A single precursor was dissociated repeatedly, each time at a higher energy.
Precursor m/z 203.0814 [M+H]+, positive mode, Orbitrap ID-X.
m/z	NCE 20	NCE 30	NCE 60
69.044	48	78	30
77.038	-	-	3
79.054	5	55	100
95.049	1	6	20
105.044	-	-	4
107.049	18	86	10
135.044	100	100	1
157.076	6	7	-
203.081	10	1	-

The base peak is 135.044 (C8H7O2+) when the collision energy is low and 79.054 (C6H7+) when it is high.
1. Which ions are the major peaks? 135.044 C8H7O2+; 107.049 C7H7O+; 79.054 C6H7+; 69.044 C3H5N2+
2. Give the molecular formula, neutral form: C11H10N2O2
3. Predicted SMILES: O=C(O)C(c1ccccc1)n1cccn1
